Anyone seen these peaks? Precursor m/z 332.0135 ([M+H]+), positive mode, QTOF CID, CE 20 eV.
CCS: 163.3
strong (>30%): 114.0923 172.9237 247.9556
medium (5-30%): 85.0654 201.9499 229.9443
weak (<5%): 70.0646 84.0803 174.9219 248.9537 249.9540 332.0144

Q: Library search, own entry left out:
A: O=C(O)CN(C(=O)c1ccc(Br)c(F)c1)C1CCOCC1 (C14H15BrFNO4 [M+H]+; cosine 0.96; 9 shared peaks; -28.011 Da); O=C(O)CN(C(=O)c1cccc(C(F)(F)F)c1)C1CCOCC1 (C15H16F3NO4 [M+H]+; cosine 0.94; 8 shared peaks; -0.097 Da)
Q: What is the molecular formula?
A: C12H14BrNO5
Q: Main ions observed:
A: 247.9556 C7H7BrNO4+; 201.9499 C6H5BrNO2+; 172.9237 C5H2BrO2+; 114.0923 C6H12NO+; 85.0654 C5H9O+
Q: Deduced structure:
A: O=C(O)CN(C(=O)c1coc(Br)c1)C1CCOCC1
